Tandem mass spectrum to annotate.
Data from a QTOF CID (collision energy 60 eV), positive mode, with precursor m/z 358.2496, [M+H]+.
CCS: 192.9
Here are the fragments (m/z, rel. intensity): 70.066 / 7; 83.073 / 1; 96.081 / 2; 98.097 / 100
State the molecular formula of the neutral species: C21H31N3O2
Proposed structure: C(C(=O)Nc1cc(NC2COC3(CCC3)C2)ccc1C)N1CCCCC1
